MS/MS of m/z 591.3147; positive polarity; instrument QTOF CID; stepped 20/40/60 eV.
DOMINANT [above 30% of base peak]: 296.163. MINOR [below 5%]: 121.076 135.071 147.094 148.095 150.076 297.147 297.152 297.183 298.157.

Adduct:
[2M+H]+
What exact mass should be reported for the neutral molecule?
295.1545
Which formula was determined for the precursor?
C30H35N14+
Peak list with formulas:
296.163 C15H18N7+; 147.094 C9H11N2+; 121.076 C7H9N2+
What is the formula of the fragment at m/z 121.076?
C7H9N2+
So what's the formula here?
C15H17N7
Rings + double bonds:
11
Q: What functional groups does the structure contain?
pyridine; piperazine
Deduced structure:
Cc1nnc2ccc(N3CCN(c4ccccn4)CC3)nn12
